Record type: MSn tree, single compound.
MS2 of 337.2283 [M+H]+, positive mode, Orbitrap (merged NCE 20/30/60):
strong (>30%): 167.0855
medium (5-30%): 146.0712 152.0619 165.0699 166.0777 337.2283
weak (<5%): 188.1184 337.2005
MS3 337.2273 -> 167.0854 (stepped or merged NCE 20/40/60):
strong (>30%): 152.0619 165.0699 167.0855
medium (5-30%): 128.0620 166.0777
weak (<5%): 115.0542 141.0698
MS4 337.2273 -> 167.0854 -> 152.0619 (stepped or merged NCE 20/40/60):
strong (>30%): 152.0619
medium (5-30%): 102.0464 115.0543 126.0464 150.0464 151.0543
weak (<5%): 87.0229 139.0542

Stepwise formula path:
C22H29N2O+ -(C9H18N2O)-> C13H11+ -(CH3)-> C12H8+
{"formula": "C22H28N2O", "name": "N-tert-butyl-1-(diphenylmethyl)pyrrolidine-3-carboxamide", "smiles": "C1CN(C(c2ccccc2)c2ccccc2)CC1C(=O)NC(C)(C)C"}
